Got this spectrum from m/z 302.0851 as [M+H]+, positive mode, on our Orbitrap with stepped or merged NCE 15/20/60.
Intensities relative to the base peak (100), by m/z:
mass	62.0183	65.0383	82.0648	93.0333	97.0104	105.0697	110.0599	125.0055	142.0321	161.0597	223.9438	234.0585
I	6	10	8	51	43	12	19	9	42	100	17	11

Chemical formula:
C16H15NO3S
Top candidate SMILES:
O=C(Cc1ccsc1)NCC(c1ccco1)c1ccco1
